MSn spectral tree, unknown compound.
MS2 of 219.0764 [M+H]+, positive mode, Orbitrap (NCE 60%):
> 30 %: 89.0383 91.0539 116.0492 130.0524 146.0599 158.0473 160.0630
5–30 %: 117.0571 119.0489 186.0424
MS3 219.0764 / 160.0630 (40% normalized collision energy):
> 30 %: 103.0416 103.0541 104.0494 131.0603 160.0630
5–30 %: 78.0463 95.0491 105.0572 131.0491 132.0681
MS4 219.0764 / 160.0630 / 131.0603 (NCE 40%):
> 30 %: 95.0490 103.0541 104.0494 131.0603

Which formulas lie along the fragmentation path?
C11H11N2O3+, minus C2H3O2 gives C9H8N2O+, minus CHO gives C8H7N2+
Question: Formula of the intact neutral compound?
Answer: C11H10N2O3
Question: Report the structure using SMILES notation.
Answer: Cn1nc(CC(=O)O)c2ccccc2c1=O
